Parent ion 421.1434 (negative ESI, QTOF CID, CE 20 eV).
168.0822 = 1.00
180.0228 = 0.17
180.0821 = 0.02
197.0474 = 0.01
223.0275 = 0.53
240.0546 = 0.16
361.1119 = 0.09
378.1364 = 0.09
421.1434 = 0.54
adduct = [M-H]-
candidate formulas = C23H23ClN4O2 (-0.7 ppm), C13H26ClF3N6O2S (+6.7 ppm), C18H22F4N2O5 (+9.9 ppm); 199 CHNOPSFCl formulas within 10 ppm
formula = C23H23ClN4O2
fragments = 223.0275 C10H8ClN2O2-; 180.0228 C9H7ClNO-; 168.0822 C12H10N-
smiles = c12ccccc1[nH]cc2C1=CCN(C(=O)CC(NC(N)=O)c2ccccc2Cl)CC1
